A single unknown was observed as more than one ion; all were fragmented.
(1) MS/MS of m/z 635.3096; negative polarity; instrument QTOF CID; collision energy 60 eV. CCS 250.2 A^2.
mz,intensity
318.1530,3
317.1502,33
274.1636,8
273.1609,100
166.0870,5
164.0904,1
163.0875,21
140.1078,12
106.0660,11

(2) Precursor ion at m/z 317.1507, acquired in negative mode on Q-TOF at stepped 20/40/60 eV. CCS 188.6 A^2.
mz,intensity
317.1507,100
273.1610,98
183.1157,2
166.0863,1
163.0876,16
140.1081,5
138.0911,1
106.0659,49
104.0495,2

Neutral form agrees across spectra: 318.1584 from 635.3096 as [2M-H]-; 318.1580 from 317.1507 as [M-H]-.
Q: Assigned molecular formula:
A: C17H22N2O4
Q: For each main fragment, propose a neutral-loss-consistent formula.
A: from the [2M-H]- precursor, 317.1502 C17H21N2O4-, 273.1609 C16H21N2O2-, 163.0875 C9H11N2O-, 140.1078 C8H14NO-, 106.0660 C7H8N-
Q: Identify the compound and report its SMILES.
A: Cc1ccc(NC(=O)CN2CCCCCCC2=O)cc1C(=O)O
